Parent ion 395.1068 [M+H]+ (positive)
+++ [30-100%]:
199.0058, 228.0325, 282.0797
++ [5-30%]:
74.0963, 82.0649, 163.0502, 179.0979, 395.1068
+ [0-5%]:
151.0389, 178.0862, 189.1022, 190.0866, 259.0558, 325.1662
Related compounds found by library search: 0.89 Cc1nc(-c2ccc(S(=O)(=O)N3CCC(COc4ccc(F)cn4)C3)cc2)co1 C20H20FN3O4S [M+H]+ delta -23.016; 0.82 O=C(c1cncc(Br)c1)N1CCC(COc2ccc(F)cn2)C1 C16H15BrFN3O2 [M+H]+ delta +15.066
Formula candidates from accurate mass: C18H19FN2O5S (-0.9 ppm), C17H25F2O2PS2 (-1.6 ppm), C9H18F4N8OS2 (+3.6 ppm); 94 CHNOPSFCl formulas within 5 ppm
Molecular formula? C18H19FN2O5S
Give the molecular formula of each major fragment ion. 282.0797 C13H16NO4S+, 228.0325 C9H10NO4S+, 199.0058 C8H7O4S+
Count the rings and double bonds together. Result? 10
Key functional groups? sulfonamide, benzene ring, pyridine, pyrrolidine, aryl fluoride
What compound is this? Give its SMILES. O=S(=O)(c1ccc2c(c1)OCCO2)N1CCC(COc2ccc(F)cn2)C1
Instrument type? Orbitrap ID-X
Energy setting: NCE 30%
